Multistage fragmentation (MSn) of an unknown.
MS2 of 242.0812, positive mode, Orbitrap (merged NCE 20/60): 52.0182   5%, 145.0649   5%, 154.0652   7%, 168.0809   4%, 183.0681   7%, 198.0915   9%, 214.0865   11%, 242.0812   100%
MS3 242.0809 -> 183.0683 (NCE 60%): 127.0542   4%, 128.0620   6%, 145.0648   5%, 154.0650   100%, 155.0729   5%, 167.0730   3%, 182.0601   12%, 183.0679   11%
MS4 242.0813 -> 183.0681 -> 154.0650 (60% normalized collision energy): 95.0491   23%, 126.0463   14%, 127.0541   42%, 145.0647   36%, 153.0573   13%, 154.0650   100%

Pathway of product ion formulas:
C14H12NO3+ -(C2H3O2)-> C12H9NO+ -(CHO)-> C11H8N+
1. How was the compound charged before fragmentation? [M+H]+
2. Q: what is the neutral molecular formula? C14H11NO3
3. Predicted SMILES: O=C(O)c1cncc(-c2ccc3c(c2)CCO3)c1
